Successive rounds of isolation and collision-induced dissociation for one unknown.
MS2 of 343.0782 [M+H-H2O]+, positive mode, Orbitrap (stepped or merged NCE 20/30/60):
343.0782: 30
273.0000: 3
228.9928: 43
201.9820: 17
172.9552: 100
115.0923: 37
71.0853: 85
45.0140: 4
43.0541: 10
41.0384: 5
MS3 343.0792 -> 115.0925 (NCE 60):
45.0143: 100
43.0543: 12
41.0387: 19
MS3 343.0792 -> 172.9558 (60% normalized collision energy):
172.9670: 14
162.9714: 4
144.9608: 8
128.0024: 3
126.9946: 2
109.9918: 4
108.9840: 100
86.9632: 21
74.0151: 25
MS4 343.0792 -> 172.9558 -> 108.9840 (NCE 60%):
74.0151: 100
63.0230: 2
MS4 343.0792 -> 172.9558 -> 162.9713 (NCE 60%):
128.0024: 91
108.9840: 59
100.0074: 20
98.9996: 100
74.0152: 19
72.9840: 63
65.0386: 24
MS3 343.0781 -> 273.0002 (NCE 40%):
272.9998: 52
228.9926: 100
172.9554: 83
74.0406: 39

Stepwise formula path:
C14H18BCl2N2O3+ -(C9H6Cl2N2O)-> C5H12BO2+
C14H18BCl2N2O3+ -(C7H15BN2O2)-> C7H3Cl2O+ -(CHClO)-> C6H2Cl+
C14H18BCl2N2O3+ -(C5H10)-> C9H8BCl2N2O3+
Empirical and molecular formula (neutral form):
C14H19BCl2N2O4
Structural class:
Benzenoids > Benzene and substituted derivatives > Benzoic acids and derivatives
Identify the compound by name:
Ixazomib
Predicted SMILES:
CC(C)CC(NC(=O)CNC(=O)c1cc(Cl)ccc1Cl)B(O)O
